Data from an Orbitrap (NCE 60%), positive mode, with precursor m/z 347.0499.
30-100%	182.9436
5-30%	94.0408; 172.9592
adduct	[M+H]+
formula	C15H15BrN4O
smiles	O=C(c1ccccc1Br)N1CCN(c2ncccn2)CC1
